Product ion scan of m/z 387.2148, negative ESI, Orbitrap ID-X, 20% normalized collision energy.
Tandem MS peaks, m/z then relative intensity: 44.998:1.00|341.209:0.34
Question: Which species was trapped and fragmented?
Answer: [M+HCOO]-
Question: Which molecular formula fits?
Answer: C18H26N6O
Question: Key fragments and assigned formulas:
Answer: 341.209 C18H25N6O-
Question: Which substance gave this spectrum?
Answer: 1-CYCLOBUTANECARBONYL-4-{3-METHYL-5-PROPYL-[1,2,4]TRIAZOLO[4,3-A]PYRIMIDIN-7-YL}PIPERAZINE
Question: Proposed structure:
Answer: CCCc1cc(N2CCN(C(=O)C3CCC3)CC2)nc2nnc(C)n12
